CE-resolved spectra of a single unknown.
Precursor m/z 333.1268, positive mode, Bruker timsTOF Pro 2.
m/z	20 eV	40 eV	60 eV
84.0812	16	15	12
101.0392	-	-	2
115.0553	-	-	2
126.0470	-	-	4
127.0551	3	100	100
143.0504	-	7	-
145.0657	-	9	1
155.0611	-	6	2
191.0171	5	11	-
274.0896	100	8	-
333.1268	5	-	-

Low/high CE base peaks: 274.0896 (C15H16NO2S+) / 127.0551 (C10H7+).
adduct: [M+H]+
fragments: 274.0896 C15H16NO2S+, 191.0171 C10H7O2S+, 127.0551 C10H7+, 84.0812 C5H10N+
formula: C17H20N2O3S
smiles: CNC(=O)C1CCCCN1S(=O)(=O)c1cccc2ccccc12
name: N-methyl-1-(naphthalene-1-sulfonyl)piperidine-2-carboxamide
